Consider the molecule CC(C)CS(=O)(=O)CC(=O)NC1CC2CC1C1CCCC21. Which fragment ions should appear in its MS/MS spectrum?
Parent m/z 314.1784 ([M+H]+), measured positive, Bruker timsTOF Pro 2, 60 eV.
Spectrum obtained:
#m/z (Th)	I(rel)	Ion
65.0394	90	C5H5+
67.0548	353	C5H7+
69.0700	30	C5H9+
77.0394	999	C6H5+
79.0547	758	C6H7+
81.0706	474	C6H9+
91.0548	911	C7H7+
93.0706	884	C7H9+
105.0702	158	C8H9+
107.0859	256	C8H11+
135.1173	63	C10H15+
178.1241	92	C11H16NO+
